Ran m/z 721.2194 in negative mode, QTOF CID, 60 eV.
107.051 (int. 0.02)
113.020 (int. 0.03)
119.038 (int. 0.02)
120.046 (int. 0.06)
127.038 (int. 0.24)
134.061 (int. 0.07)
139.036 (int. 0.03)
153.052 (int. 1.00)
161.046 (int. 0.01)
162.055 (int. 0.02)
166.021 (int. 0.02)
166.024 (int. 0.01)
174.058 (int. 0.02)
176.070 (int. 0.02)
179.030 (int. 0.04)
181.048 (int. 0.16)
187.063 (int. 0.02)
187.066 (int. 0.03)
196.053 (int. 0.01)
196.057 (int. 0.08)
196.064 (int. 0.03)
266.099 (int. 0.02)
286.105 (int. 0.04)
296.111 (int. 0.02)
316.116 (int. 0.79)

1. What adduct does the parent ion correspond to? [2M-H]-
2. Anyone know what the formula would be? C19H17F2NO4
3. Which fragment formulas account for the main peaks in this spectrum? 316.116 C18H16F2NO2-; 286.105 C17H14F2NO-; 153.052 C9H7F2-; 134.061 C8H8NO-
4. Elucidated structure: COc1ccc(CNC(=O)C2CC2c2ccc(F)c(F)c2)cc1C(=O)O
5. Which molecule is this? 5-({[2-(3,4-difluorophenyl)cyclopropyl]formamido}methyl)-2-methoxybenzoic acid
